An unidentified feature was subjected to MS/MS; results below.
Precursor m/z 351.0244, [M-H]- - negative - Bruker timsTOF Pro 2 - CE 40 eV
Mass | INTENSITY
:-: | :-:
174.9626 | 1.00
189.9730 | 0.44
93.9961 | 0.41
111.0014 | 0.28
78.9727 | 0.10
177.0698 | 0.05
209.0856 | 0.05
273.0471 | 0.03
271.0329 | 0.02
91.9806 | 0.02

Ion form [M-H]-; neutral M computed as 351.0244 + 1.0073 = 352.0317.
Formula: C12H17ClN2O4S2, -0.4 ppm, RDBE 5 (one of 152 candidates at 10 ppm).
Observed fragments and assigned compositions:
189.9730 C6H5ClNO2S-, loss of C6H11NO2S
177.0698 C6H13N2O2S-, loss of C6H3ClO2S
174.9626 C6H4ClO2S-, loss of C6H12N2O2S
111.0014 C6H4Cl-, loss of C6H12N2O4S2
93.9961 CH4NO2S-, loss of C11H12ClNO2S
Annotation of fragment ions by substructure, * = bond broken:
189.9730 *N(*)S(=O)(=O)c1cccc(Cl)c1
177.0698 *N1CCCC(NS(C)(=O)=O)C1
174.9626 *S(=O)(=O)c1cccc(Cl)c1
111.0014 *c1cccc(Cl)c1
Formula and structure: C12H17ClN2O4S2; C1CC(NS(C)(=O)=O)CN(S(=O)(=O)c2cccc(Cl)c2)C1
The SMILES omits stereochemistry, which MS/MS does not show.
